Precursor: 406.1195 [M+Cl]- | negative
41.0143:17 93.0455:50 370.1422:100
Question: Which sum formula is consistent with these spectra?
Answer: C19H22ClN5O
Question: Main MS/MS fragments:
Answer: 370.1422 C19H21ClN5O-, 93.0455 C5H5N2-, 41.0143 CHN2-
Question: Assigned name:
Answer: 1-[6-(4-chlorophenoxy)hexyl]-2-cyano-3-pyridin-4-ylguanidine
Question: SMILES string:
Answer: N#CNC(=NCCCCCCOc1ccc(Cl)cc1)Nc1ccncc1
Question: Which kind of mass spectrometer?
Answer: Orbitrap ID-X, MSn scans merged into one pseudo-MS2
Question: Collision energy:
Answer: stepped or merged NCE 15/20/40/60
